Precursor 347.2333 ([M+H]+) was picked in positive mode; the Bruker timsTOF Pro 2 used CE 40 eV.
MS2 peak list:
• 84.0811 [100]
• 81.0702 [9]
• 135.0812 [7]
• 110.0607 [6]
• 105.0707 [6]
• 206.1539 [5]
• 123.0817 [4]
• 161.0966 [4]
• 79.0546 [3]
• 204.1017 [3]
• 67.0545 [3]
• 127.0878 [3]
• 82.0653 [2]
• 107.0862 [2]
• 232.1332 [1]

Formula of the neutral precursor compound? C20H30N2O3. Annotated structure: Cc1ccc(C)c(OC2CCN(C(=O)NC3CCC(O)CC3)CC2)c1.
